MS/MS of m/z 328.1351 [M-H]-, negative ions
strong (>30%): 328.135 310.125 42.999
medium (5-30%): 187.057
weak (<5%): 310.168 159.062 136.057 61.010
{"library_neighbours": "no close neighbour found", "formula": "C17H20BNO5", "smiles": "C1(C(=O)NC(Cc2coc3ccccc23)B(O)O)CC2CCC1O2", "instrument": "Orbitrap ID-X", "collision_energy": "merged NCE 20/30/60"}
